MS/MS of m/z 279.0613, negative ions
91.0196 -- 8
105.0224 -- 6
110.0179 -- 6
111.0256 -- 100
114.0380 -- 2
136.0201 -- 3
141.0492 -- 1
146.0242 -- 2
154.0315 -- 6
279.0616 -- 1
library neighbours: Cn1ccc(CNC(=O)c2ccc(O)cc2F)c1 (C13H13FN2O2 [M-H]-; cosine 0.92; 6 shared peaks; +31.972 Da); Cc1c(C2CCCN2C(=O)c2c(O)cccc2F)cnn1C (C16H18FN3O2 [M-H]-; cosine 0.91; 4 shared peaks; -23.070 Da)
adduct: [M-H]-
candidate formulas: C7H12F4N2O5 (+1.2 ppm), C13H13FN2O2S (+1.4 ppm), C11H18FO3PS (-4.5 ppm), C8H9ClN10 (-5.1 ppm), C6H16ClF2N4O2P (+6.5 ppm); 43 CHNOPSFCl formulas within 10 ppm
formula: C13H13FN2O2S
fragments: 154.0315 C7H5FNO2-; 111.0256 C6H4FO-; 110.0179 C6H3FO-; 105.0224 C6H3NO-
rdbe: 8
groups: amide, phenol, benzene ring, thiazole, aryl fluoride
name: N-[(2,5-dimethyl-1,3-thiazol-4-yl)methyl]-2-fluoro-4-hydroxybenzamide
smiles: c1(O)ccc(C(=O)NCc2nc(C)sc2C)c(F)c1
instrument: Bruker timsTOF Pro 2
collision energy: 40 eV
ccs: 169.0
